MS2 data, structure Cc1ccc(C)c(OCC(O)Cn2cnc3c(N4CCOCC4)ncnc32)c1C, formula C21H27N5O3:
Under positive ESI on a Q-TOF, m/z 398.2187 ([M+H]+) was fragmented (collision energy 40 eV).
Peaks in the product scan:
peak(161.0838, 3); peak(162.0808, 5); peak(174.0783, 7); peak(175.0858, 6); peak(175.1119, 2); peak(189.1010, 3); peak(202.1090, 2); peak(206.1049, 11); peak(218.1046, 29); peak(219.1120, 100); peak(232.1205, 7); peak(246.1358, 46); peak(262.1304, 22); peak(398.2204, 19)
Collision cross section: 200.9
